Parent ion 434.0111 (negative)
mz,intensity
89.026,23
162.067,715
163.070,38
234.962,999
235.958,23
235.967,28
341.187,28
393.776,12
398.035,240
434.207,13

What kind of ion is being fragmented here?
[M+Cl]-
Q: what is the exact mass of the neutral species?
399.0420
Which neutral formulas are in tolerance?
C17H13ClF3N3OS (-0.7 ppm), C12H22Cl2F2NO3PS (+3.5 ppm), C14H14ClF4N3O2S (-3.6 ppm), C20H14FNO3S2 (+4.5 ppm), C15H15FN3O5PS (-9.3 ppm); 212 CHNOPSFCl formulas within 10 ppm
Provide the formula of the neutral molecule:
C17H13ClF3N3OS
Putative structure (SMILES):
O=C(NC1CCc2cn[nH]c2C1)c1sc2cc(C(F)(F)F)ccc2c1Cl
Instrument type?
Bruker timsTOF Pro 2
Which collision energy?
stepped 20/40/60 eV
Collision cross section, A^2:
266.4
